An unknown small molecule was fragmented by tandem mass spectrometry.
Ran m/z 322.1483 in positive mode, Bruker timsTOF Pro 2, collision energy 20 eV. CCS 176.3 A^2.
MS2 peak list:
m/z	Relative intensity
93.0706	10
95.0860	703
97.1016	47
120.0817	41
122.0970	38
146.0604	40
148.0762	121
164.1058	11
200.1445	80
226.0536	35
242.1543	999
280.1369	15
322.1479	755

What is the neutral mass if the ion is [M+H]+? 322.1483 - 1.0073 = 321.1410 Da.
Accurate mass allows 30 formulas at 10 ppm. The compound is C17H23NO3S (+3.6 ppm, 7 rings plus double bonds).
Major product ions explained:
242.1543 C16H20NO+, loss of CH4O2S
226.0536 C10H12NO3S+, loss of C7H12
200.1445 C14H18N+, loss of C3H6O3S
148.0762 C9H10NO+, loss of C8H14O2S
146.0604 C9H8NO+, loss of C8H16O2S
122.0970 C8H12N+, loss of C9H12O3S
120.0817 C8H10N+, loss of C9H14O3S
97.1016 C7H13+, loss of C10H11NO3S
95.0860 C7H11+, loss of C10H13NO3S
Formula C17H23NO3S - structure C(=O)(CC1=CCCCC1)Nc1cccc(CS(C)(=O)=O)c1C.
